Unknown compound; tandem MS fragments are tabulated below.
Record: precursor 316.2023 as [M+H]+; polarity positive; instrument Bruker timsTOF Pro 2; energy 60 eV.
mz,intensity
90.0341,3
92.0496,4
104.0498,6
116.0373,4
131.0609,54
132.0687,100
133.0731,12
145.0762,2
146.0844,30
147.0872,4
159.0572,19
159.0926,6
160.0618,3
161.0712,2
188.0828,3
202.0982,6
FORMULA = C18H25N3O2
SMILES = CC(C)CC1CCOCCN1C(=O)c1ccc2c(c1)ncn2C
